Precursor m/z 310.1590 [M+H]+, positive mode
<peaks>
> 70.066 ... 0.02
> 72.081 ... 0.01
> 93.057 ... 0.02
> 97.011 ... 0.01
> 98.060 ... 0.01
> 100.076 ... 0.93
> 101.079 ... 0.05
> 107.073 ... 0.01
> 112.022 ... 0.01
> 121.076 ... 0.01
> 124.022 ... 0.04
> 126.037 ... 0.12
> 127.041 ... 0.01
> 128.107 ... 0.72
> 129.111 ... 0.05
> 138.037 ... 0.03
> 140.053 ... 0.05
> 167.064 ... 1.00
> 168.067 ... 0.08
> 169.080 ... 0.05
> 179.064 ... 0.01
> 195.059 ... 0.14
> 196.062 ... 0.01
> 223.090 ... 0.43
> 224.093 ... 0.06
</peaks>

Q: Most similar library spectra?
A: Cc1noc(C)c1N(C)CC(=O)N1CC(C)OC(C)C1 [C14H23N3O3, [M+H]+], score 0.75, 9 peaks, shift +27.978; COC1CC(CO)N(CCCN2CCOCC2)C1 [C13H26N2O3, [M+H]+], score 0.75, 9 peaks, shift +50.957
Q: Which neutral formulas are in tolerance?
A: C12H24FN3O3S (-1.7 ppm), C15H23N3O2S (+2.0 ppm), C8H20FN9OS (+7.0 ppm), C15H20FN3O3 (+9.2 ppm); 27 CHNOPSFCl formulas within 10 ppm
Q: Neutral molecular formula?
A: C15H23N3O2S
Q: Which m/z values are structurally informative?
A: 100.076 = methylene-morpholinium
Q: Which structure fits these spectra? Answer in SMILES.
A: O=C1CN(CCCN2CCOCC2)CCN1c1cccs1
Q: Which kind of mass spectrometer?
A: Bruker timsTOF Pro 2
Q: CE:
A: 40 eV
Q: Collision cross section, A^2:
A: 168.0
